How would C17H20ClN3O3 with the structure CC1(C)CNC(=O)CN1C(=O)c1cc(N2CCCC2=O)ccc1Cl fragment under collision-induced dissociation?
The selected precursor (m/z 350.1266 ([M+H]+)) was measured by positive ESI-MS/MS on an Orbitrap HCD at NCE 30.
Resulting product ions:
STRONG (over 30%):
72.0805 [C4H10N+]; 222.0316 [C11H9ClNO2+]
MEDIUM (5 to 30%):
55.0540 [C4H7+]; 279.0535 [C13H12ClN2O3+]
WEAK (up to 5%):
251.0582 [C12H12ClN2O2+]
